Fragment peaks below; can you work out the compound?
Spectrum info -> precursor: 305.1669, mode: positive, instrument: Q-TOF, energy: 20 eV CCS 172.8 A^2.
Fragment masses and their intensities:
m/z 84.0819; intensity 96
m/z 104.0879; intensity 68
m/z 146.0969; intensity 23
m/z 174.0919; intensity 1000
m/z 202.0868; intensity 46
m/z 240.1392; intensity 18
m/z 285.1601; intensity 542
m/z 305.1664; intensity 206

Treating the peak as [M+H]+ leaves a neutral of 305.1669 - 1.0073 = 304.1596 Da.
25 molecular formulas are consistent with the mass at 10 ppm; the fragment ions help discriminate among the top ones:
C10H21FN8S +0.8 ppm, 100%
C17H21FN2O2 +3.0 ppm, 100%
C7H19F3N8O2 +4.3 ppm, 100%
Coverage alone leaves C17H21FN2O2 and C10H21FN8S tied. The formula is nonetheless C17H21FN2O2 (+3.0 ppm, RDBE 8).
Reading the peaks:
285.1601 C17H21N2O2+, loss of hydrogen fluoride (FH)
202.0868 C12H12NO2+, loss of C5H10FN
174.0919 C11H12NO+, loss of C6H10FNO
104.0879 C5H11FN+, loss of C12H11NO2
84.0819 C5H10N+, loss of C12H12FNO2
Best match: c1cc(OCC)c2c(CC(=O)NCC3(CF)CC3)c[nH]c2c1 [C17H21FN2O2]
